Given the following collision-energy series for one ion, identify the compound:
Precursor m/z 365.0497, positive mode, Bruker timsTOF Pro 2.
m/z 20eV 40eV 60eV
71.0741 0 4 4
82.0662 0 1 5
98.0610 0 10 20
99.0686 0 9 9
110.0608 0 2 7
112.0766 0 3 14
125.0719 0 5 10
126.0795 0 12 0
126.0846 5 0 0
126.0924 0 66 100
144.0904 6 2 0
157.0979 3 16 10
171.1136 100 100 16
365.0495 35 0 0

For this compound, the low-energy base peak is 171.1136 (C8H15N2O2+) and the high-energy base peak is 126.0924 (C7H12NO+).
1. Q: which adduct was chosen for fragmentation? [M+H]+
2. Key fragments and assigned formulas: 171.1136 C8H15N2O2+; 157.0979 C7H13N2O2+; 126.0924 C7H12NO+; 126.0795 C6H10N2O+; 112.0766 C6H10NO+; 98.0610 C5H8NO+
3. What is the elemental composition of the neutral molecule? C14H18Cl2N2O3S
4. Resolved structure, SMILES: NC(=O)C1(O)CCN(CCS(=O)c2cc(Cl)ccc2Cl)CC1
5. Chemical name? 1-[2-(2,5-dichlorobenzenesulfinyl)ethyl]-4-hydroxypiperidine-4-carboxamide
